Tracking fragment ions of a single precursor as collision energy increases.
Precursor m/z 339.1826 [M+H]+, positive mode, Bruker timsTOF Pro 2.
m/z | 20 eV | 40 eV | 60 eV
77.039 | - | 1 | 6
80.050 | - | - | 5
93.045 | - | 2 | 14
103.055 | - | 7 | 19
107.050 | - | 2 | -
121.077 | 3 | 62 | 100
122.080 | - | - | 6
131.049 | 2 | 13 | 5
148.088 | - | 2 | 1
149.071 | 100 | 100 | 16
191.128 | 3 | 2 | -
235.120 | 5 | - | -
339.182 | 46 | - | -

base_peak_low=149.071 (C8H9N2O+); base_peak_high=121.077 (C7H9N2+)
Q: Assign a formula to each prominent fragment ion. 149.071 C8H9N2O+; 131.049 C9H7O+; 121.077 C7H9N2+; 103.055 C8H7+; 93.045 C5H5N2+
Determine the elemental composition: C19H22N4O2
Annotated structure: Cc1nccc(CCC(=O)N2CCNC(=O)CC2c2ccccc2)n1
